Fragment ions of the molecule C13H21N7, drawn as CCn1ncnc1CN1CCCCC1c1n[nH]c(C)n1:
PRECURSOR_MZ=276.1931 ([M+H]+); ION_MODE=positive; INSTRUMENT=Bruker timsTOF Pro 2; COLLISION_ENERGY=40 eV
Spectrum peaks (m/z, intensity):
 mass/charge      rel_int   assignment
--------------------------------------
     179.130         1000     C9H15N4+
     136.087          552     C7H10N3+
     150.103          524     C8H12N3+
      96.081          242      C6H10N+
     162.103          101     C9H12N3+
     148.087           99     C8H10N3+
      98.071           47      C4H8N3+
     110.072           47      C5H8N3+
      82.065           47       C5H8N+
     193.145           42    C10H17N4+
     122.071           35      C6H8N3+
     134.072           30      C7H8N3+
      84.056           26      C3H6N3+
